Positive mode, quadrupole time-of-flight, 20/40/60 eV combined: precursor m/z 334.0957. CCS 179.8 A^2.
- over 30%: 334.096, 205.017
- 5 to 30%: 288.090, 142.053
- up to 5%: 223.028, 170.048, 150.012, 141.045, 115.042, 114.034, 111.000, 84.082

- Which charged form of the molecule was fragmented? [M+H]+
- How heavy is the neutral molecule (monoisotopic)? 333.0880
- What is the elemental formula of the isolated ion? C16H17ClN3O3+
- What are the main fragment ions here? 288.090 C15H15ClN3O+, 205.017 C10H6ClN2O+, 141.045 C9H5N2+
- Identify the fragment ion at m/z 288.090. C15H15ClN3O+
- What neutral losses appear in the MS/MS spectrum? CH2O2 (formic acid (or H2O + CO)) to 288.090
- Molecular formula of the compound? C16H16ClN3O3
- What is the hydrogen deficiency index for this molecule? 10
- Structural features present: carboxylic acid, amide, benzene ring, pyrrolidine, pyrazole, aryl chloride
- Structure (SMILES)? CC1(C(=O)O)CCN(C(=O)c2ccn(-c3cccc(Cl)c3)n2)C1
